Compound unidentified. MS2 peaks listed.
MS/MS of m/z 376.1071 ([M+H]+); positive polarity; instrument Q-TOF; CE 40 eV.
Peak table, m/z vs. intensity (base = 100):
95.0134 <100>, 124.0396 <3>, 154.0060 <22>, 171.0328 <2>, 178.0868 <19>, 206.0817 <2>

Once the [M+H]+ adduct is accounted for, M = 376.1071 - 1.0073 = 375.0998 Da.
Only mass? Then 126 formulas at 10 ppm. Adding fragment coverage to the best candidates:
C16H17N5O4S -0.8 ppm, 100%
C14H11F2N9O2 -1.5 ppm, 100%
C17H23Cl2NO4 -1.6 ppm, 100%
C24H13N3O2 -2.5 ppm, 100%
C18H18ClN3O4 +3.3 ppm, 100%
Tie-break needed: C18H18ClN3O4 = C24H13N3O2 on fragment coverage. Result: C18H18ClN3O4 (+3.3 ppm, RDBE 11).
Annotated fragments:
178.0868 C10H12NO2+, loss of C8H7ClN2O2
154.0060 C7H5ClNO+, loss of C11H14N2O3
124.0396 C6H6NO2+, loss of C12H13ClN2O2
95.0134 C5H3O2+, loss of C13H16ClN3O2
Substructure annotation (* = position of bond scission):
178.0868 *C1CCN(C(=O)c2ccoc2)CC1
154.0060 *c1ccc(C(N)=O)c(Cl)c1
95.0134 *C(=O)c1ccoc1
It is N-(4-carbamoyl-3-chlorophenyl)-1-(furan-3-carbonyl)piperidine-4-carboxamide, C18H18ClN3O4; SMILES string NC(=O)c1ccc(NC(=O)C2CCN(C(=O)c3ccoc3)CC2)cc1Cl.
